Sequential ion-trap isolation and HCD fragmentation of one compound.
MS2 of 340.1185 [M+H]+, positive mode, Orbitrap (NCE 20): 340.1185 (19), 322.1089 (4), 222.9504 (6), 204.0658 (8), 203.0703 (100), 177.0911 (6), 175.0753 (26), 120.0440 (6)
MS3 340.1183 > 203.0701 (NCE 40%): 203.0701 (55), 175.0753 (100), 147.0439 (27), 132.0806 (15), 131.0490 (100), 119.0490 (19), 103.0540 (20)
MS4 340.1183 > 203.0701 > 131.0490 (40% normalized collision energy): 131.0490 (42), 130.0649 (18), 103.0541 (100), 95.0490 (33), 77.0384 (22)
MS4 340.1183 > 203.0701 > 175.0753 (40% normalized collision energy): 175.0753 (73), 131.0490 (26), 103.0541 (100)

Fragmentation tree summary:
C19H18NO5+ -(C7H7NO2)-> C12H11O3+ -(C3H4O2)-> C9H7O+
C19H18NO5+ -(C7H7NO2)-> C12H11O3+ -(CO)-> C11H11O2+
- Candidate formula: C19H17NO5
- Canonical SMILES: O=C(O)c1ccc(NC(=O)C2CC2c2ccc3c(c2)OCCO3)cc1
